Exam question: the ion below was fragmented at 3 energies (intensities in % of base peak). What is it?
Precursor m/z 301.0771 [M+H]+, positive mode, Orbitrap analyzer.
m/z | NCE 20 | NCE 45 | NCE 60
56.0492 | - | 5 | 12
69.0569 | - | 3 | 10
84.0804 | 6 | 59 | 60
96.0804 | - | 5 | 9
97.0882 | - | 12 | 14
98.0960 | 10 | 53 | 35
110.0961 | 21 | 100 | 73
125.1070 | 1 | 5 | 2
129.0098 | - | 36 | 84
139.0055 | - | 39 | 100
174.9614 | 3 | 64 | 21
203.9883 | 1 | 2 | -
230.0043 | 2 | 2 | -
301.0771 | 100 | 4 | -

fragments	174.9614 C6H4ClO2S+, 110.0961 C7H12N+, 98.0960 C6H12N+, 97.0882 C6H11N+, 84.0804 C5H10N+, 56.0492 C3H6N+
formula	C13H17ClN2O2S
smiles	O=S(=O)(c1cccc(Cl)c1)N1CC(N2CCCC2)C1
